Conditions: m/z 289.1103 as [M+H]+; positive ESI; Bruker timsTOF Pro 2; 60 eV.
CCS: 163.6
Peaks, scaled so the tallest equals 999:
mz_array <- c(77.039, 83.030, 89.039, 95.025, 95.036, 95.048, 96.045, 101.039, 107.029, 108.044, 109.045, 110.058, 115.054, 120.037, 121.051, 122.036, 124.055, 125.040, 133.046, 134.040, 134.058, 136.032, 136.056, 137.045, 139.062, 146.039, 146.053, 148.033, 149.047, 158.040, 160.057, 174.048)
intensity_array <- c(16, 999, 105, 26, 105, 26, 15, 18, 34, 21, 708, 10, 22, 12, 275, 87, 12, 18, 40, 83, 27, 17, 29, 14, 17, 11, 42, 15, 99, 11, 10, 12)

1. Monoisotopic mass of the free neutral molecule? 288.1023
2. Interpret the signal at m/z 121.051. C5H5N4+
3. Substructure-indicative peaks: 109.045 = fluorobenzyl
4. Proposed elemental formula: C14H13FN4O2
5. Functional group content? methoxy, benzene ring, pyrimidine, aryl fluoride
6. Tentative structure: c1nc2nc(COC)cc(Oc3cc(F)ccc3C)n2n1
